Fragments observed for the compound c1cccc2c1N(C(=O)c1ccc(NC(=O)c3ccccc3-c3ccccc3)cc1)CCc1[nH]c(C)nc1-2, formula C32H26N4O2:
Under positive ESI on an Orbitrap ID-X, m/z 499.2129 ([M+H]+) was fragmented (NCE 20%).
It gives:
|mass/charge|norm. int.|label|
|---|---|---|
|300.1016|100|C20H14NO2+|
|499.2130|72|C32H27N4O2+|
|181.0647|9|C13H9O+|
|200.1179|4|C12H14N3+|
